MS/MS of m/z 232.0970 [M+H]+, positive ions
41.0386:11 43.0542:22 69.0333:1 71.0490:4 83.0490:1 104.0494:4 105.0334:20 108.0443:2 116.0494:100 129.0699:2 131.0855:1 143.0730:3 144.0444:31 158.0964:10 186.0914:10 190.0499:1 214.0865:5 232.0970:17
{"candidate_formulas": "C5H15ClFN5O2 (-0.5 ppm), C13H13NO3 (+0.8 ppm), C11H15F2NS (+1.7 ppm), C8H14ClN5O (+4.5 ppm); 7 CHNOPSFCl formulas within 5 ppm", "formula": "C13H13NO3", "fragments": "158.0964 C11H12N+, 144.0444 C9H6NO+, 116.0494 C8H6N+, 43.0542 C3H7+, 41.0386 C3H5+", "smiles": "CC(C)c1oc(-c2ccccc2)nc1C(=O)O", "instrument": "Orbitrap ID-X", "collision_energy": "45% (normalized)"}
